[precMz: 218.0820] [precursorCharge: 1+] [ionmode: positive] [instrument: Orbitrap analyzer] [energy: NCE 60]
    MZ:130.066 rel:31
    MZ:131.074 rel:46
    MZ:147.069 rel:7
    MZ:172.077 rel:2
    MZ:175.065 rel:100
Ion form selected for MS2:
[M+H]+
exact_mass_neutral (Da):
217.0739
Best-fit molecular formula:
C12H11NO3
Does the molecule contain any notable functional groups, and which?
carboxylic acid; methoxy; benzene ring; pyridine
SMILES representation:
COc1ccc2nc(C)cc(C(=O)O)c2c1
